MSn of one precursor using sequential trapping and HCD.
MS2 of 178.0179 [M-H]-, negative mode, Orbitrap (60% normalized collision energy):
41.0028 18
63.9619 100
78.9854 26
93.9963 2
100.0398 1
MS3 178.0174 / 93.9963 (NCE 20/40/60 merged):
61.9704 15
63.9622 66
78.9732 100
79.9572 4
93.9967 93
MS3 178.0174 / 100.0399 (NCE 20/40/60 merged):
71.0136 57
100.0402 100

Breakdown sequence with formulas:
C5H8NO4S-, minus C4H4O2 gives CH4NO2S-
C5H8NO4S-, minus CH2O2S gives C4H6NO2-
Which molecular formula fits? C5H9NO4S
Q: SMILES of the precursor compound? O=C(O)C1CN(S(C)(=O)=O)C1
